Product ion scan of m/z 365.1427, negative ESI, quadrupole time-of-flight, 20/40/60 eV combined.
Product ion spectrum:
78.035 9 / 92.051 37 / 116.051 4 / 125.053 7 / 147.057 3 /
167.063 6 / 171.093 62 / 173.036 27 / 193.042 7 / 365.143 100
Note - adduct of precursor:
[M-H]-
What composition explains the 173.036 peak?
C9H5N2O2-
Which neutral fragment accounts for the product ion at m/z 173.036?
C11H13FN2
Best-fit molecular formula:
C20H19FN4O2
What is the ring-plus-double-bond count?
13
Suggested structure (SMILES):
CCc1c(C(=O)Nc2ccc(F)c(NC(C)=O)c2)cnn1-c1ccccc1
Name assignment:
N-(3-acetamido-4-fluorophenyl)-5-ethyl-1-phenyl-1H-pyrazole-4-carboxamide
